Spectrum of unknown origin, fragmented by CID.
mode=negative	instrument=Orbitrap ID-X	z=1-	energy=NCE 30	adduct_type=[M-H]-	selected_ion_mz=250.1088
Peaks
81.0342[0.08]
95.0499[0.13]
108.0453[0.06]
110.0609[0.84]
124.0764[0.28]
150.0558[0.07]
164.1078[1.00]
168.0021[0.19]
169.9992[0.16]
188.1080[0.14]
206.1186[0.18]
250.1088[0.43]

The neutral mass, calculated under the [M-H]- assumption, is 250.1088 + 1.0073 = 251.1161 Da.
5 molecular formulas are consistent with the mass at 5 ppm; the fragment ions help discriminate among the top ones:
C13H17NO4 +1.3 ppm, 89%
C11H19F2NOS +2.1 ppm, 76%
C10H18FNO5 -3.3 ppm, 53%
C8H18ClN5O2 +4.7 ppm, 74%
Unlike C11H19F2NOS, C13H17NO4 can explain m/z 206.1186, namely as C12H16NO2-.
Scoring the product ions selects C13H17NO4 (mass error +1.3 ppm, RDBE 6).
Product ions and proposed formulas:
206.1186 C12H16NO2-, loss of carbon dioxide (CO2)
188.1080 C12H14NO-, loss of CH2O3
164.1078 C10H14NO-, loss of C3H2O3
124.0764 C7H10NO-, loss of C6H6O3
110.0609 C6H8NO-, loss of C7H8O3
95.0499 C6H7O-, loss of C7H9NO3
81.0342 C5H5O-, loss of C8H11NO3
Candidate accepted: o1c(C)cc(C)c1C(=O)N1CCCCC1C(=O)O, C13H17NO4.
